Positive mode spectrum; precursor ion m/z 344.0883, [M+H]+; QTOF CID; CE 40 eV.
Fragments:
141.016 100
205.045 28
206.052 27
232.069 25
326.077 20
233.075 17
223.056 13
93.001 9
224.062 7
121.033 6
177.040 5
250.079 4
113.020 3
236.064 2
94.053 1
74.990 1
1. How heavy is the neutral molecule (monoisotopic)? 343.0802
2. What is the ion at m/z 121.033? C4H9O2S+
3. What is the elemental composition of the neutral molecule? C14H15F2N3O3S
4. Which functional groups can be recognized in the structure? amide, sulfone, benzene ring, pyrazole, aryl fluoride
5. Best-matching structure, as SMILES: C(=O)(Nc1ccn(CCS(=O)(=O)CC)n1)c1cc(F)ccc1F
